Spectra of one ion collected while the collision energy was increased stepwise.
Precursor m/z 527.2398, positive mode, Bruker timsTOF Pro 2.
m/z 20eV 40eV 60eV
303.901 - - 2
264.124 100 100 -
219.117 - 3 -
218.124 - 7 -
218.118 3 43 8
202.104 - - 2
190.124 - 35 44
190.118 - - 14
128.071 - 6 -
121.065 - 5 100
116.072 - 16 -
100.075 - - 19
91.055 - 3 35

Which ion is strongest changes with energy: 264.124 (C14H18NO4+) at the low end, 121.065 (C8H9O+) at the high end.
Precursor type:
[2M+H]+
Neutral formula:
C14H17NO4
Structural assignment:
Cc1cccc(OCC(=O)N2CCCC2C(=O)O)c1
